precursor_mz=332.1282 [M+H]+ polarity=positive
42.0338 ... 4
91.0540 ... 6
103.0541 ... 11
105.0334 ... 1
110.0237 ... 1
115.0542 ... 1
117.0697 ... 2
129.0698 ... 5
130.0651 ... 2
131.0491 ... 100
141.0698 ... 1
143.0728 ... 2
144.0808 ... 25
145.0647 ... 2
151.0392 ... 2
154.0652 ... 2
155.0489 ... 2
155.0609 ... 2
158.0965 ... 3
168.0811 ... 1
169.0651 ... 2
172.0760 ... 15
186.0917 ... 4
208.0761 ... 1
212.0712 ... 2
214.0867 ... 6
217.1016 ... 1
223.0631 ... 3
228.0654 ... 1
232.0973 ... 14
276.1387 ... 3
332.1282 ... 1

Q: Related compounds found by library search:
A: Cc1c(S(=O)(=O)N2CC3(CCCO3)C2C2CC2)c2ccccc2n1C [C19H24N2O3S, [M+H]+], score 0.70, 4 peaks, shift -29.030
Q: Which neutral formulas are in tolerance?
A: C21H17NO3 (+0.2 ppm), C13H21N3O5S (+2.2 ppm), C11H23FNO7P (+3.9 ppm), C16H17F4NO2 (+4.2 ppm); 31 CHNOPSFCl formulas within 5 ppm
Q: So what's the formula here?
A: C21H17NO3
Q: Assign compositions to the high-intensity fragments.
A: 172.0760 C11H10NO+; 144.0808 C10H10N+; 131.0491 C9H7O+
Q: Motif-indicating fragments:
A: 91.0540 = benzyl/tropylium
Q: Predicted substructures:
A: ketone, benzene ring, pyridine
Q: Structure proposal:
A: O=C1CC(c2ccccc2)Cc2[nH]c(=O)c(-c3ccccc3)c(O)c21
Q: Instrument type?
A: Orbitrap ID-X
Q: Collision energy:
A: 60% (normalized)
